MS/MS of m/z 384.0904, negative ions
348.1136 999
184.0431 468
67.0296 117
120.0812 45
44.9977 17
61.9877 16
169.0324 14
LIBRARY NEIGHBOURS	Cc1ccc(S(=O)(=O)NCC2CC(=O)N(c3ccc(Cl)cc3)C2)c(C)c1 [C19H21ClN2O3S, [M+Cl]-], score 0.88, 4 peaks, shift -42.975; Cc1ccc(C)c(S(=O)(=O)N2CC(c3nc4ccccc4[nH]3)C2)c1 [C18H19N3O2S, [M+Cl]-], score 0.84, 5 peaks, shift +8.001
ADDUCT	[M+Cl]-
CANDIDATE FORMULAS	C15H25ClNO4P (+0.1 ppm), C15H19N5O3S (+0.4 ppm), C15H16F5N3O (-1.0 ppm), C12H23ClF3N3OS (+2.2 ppm), C12H20FN5O4S (-2.9 ppm); 42 CHNOPSFCl formulas within 5 ppm
FORMULA	C15H19N5O3S
FRAGMENTS	348.1136 C15H18N5O3S-
RDBE	9
SMILES	S(=O)(=O)(NCc1nnc2n1CCN(C)C2=O)c1ccc(C)cc1C
INSTRUMENT	Orbitrap ID-X
COLLISION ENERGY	stepped or merged NCE 15/20/60
